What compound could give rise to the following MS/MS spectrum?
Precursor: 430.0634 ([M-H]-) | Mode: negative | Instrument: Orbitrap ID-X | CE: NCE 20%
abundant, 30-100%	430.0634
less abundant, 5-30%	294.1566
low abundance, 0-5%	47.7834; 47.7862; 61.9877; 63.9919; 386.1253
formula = C20H18ClN3O4S
smiles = O=C(c1cc(=O)[nH]c2ccc(Cl)cc12)N1CCN(S(=O)(=O)c2ccccc2)CC1
